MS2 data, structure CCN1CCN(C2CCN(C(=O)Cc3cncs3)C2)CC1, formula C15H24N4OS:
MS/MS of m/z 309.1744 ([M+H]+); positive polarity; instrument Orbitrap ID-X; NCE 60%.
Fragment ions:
msms <- data.frame(mz = c(44.0493, 56.0493, 58.0649, 68.0492, 70.0648, 72.0804, 84.0804, 96.0440, 97.0757, 98.0055, 98.9896, 111.0913, 112.0992, 113.1069, 115.1226, 126.0005, 156.1492, 169.0428, 195.0584),
  y = c(9, 3, 4, 14, 100, 25, 8, 45, 21, 34, 4, 9, 27, 9, 20, 49, 5, 8, 14),
  annotation = c("C2H6N+", "C3H6N+", "C3H8N+", "C4H6N+", "C4H8N+", "C4H10N+", "C5H10N+", "C5H6NO+", "C5H9N2+", "C4H4NS+", NA, "C6H11N2+", "C6H12N2+", "C6H13N2+", "C6H15N2+", "C5H4NOS+", "C8H18N3+", "C7H9N2OS+", "C9H11N2OS+"))
